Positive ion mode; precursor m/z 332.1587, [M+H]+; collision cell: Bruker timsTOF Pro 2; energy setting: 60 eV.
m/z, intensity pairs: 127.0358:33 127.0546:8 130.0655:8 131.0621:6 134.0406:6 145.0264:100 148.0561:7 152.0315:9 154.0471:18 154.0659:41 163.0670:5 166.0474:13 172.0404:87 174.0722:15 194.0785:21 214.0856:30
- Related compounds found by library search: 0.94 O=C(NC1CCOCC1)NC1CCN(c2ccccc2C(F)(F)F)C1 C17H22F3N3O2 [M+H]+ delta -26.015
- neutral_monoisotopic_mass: 331.1508
- Formula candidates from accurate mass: C15H20F3N3O2 (+2.0 ppm), C11H22N7O3P (-2.3 ppm), C15H26ClN3OS (+8.8 ppm), C14H28Cl2FNO2 (+10.0 ppm); 43 CHNOPSFCl formulas within 10 ppm
- Which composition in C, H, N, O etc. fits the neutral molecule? C15H20F3N3O2
- Assigned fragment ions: 145.0264 C7H4F3+; 130.0655 C9H8N+; 127.0358 C7H5F2+
- Does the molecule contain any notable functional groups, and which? alcohol, aniline nitrogen, urea, benzene ring, pyrrolidine, trifluoromethyl
- Proposed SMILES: CC(O)CNC(=O)NC1CCN(c2ccccc2C(F)(F)F)C1
- Identify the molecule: 3-[(2R)-2-hydroxypropyl]-1-{1-[2-(trifluoromethyl)phenyl]pyrrolidin-3-yl}urea
